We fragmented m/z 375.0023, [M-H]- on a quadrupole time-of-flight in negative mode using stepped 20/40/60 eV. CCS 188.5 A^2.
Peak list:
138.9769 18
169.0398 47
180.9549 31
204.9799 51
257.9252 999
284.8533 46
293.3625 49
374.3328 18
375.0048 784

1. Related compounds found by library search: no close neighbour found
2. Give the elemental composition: C13H17BrN2O4S
3. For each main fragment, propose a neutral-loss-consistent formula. 257.9252 C8H5BrNO2S-
4. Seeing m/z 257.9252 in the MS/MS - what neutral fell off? C5H11NO2
5. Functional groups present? ester, amide, methoxy, thiophene, aryl bromide
6. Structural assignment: COC(=O)CCCNC(=O)C(C)NC(=O)c1ccc(Br)s1
